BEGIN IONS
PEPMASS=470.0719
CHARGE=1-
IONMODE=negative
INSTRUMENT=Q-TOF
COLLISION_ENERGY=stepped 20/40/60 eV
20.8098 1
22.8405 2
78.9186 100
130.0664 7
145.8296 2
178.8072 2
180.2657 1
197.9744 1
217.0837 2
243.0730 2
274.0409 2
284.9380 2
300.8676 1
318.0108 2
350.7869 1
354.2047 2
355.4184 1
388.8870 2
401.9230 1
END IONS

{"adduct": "[M+HCOO]-", "formula": "C21H20BrN3O2", "precursor_ion": "C22H21BrN3O4-", "fragments": "130.0664 C9H8N-, 78.9186 Br-", "rdbe": "13", "smiles": "NC(=O)c1cn(CC(=O)N2CCCC2c2ccccc2Br)c2ccccc12"}
